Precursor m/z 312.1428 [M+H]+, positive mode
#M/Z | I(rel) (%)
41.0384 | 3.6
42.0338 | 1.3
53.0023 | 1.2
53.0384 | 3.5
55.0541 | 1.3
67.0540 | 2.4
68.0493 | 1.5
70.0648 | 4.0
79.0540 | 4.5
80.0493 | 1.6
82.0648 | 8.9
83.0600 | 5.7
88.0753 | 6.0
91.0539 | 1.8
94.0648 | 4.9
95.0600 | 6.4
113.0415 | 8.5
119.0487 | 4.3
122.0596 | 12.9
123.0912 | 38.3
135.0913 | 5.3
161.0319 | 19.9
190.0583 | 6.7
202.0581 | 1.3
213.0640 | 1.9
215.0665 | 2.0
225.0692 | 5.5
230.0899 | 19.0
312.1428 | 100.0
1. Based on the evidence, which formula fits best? C14H16F3N5
2. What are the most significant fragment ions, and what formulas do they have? 230.0899 C10H11F3N3+; 161.0319 C6H4F3N2+; 123.0912 C7H11N2+
3. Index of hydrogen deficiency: 8
4. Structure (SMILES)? Cc1nc(N2CC(Cn3ccnc3C)C2)cc(C(F)(F)F)n1
5. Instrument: Orbitrap ID-X
6. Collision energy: NCE 20/45/60 merged
